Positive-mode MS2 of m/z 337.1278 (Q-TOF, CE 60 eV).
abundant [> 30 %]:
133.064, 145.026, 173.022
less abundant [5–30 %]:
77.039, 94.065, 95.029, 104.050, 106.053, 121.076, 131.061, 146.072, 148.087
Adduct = [M+H]+
Formula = C16H15F3N4O
Smiles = Nc1ccc(C2CCCN2C(=O)c2ccccc2C(F)(F)F)nn1
Name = 6-{1-[2-(trifluoromethyl)benzoyl]pyrrolidin-2-yl}pyridazin-3-amine
